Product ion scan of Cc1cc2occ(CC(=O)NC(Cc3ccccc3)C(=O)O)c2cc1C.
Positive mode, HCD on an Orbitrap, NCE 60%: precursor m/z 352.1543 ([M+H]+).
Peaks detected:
small [0-5%]: 131.085 [C10H11+], 116.062 [C9H8+], 93.070 [C7H9+]
medium [5-30%]: 103.054 [C8H7+], 91.054 [C7H7+]
large [30-100%]: 120.081 [C8H10N+], 159.080 [C11H11O+]
